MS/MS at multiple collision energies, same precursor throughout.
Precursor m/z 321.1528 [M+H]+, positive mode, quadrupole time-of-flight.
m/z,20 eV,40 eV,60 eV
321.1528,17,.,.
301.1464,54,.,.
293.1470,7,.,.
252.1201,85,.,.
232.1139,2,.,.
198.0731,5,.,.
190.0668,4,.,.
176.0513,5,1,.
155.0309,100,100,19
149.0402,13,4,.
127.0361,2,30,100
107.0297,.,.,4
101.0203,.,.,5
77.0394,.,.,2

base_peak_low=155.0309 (C8H5F2O+); base_peak_high=127.0361 (C7H5F2+)
Which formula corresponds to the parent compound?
C16H18F2N4O
Enter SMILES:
O=C(c1cccc(C(F)F)c1)N1CCCC(Cn2ccnn2)C1
Proposed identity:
1-[3-(difluoromethyl)benzoyl]-3-[(1H-1,2,3-triazol-1-yl)methyl]piperidine
